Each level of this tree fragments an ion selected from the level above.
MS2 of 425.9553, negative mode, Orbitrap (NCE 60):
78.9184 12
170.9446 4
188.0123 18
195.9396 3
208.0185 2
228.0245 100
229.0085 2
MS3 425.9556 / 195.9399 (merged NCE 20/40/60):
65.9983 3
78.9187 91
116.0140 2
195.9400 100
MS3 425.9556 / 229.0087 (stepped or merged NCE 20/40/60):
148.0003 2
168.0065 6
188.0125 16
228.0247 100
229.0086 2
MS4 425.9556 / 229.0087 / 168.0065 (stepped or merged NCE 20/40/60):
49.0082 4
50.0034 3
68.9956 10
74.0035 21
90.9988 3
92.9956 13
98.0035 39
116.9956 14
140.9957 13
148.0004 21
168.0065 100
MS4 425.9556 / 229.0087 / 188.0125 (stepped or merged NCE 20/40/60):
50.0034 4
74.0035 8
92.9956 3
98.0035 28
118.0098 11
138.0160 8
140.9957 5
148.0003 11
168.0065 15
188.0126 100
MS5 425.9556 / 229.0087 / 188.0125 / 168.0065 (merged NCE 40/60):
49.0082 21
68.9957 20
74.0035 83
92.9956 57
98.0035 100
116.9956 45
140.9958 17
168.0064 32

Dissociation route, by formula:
C15H7BrF6NO2-, minus C8H4F6O gives C7H3BrNO-
1. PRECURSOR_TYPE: [M-H]-
2. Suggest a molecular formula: C15H8BrF6NO2
3. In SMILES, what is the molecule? O=C(Nc1cc(C(F)(F)F)ccc1C(F)(F)F)c1cc(Br)ccc1O
